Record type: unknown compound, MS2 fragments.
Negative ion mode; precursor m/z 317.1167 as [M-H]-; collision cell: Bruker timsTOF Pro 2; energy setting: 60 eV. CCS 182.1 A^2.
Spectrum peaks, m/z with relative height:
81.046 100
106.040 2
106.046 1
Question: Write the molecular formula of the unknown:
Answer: C16H19ClN4O
Question: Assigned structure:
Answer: Cc1[nH]cnc1C(=O)N1CCN(c2cccc(Cl)c2C)CC1
